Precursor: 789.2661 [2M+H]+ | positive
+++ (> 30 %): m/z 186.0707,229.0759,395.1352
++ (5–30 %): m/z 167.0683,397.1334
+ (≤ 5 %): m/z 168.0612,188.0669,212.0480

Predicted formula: C18H20F2N4O2S. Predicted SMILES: O=C(Nc1nnc(C2CCOCC2)s1)NC1(c2c(F)cccc2F)CCC1. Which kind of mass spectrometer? Bruker timsTOF Pro 2. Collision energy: stepped 20/40/60 eV. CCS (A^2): 284.2.
